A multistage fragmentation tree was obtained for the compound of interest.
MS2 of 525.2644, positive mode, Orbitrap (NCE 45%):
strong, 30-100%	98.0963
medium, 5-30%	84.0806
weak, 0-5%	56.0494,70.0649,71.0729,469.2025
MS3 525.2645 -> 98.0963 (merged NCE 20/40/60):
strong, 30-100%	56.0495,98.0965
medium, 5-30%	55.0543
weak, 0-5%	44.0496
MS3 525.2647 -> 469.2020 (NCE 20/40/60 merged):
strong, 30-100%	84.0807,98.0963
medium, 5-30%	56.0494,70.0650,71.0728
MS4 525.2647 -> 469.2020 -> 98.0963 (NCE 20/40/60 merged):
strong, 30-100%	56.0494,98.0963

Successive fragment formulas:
C27H37N6O3S+ -(C21H25N5O3S)-> C6H12N+
C27H37N6O3S+ -(C4H8)-> C23H29N6O3S+ -(C17H17N5O3S)-> C6H12N+
Adduct: [M+H]+. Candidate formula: C27H36N6O3S. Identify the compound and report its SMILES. C1CCN(CCOc2ccc(Nc3ncc(C)c(Nc4cccc(S(=O)(=O)NC(C)(C)C)c4)n3)cc2)C1. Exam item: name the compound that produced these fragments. Fedratinib.
